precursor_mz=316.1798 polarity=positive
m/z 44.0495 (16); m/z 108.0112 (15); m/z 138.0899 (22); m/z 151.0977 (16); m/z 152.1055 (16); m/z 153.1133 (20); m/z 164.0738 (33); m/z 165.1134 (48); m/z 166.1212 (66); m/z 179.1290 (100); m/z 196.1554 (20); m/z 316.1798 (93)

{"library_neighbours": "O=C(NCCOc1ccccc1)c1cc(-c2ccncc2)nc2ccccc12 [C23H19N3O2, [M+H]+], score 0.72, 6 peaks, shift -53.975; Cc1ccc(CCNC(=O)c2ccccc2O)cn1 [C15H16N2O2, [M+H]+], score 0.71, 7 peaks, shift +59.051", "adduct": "[M+H]+", "formula": "C13H25N5O2S", "precursor_ion": "C13H26N5O2S+", "fragments": "179.1290 C9H15N4+, 166.1212 C8H14N4+, 165.1134 C8H13N4+", "rdbe": "4", "groups": "sulfonamide; pyrimidine", "smiles": "N(CC)c1cc(NCCNS(=O)(=O)CCCC)nc(C)n1", "instrument": "Orbitrap ID-X", "collision_energy": "NCE 45"}
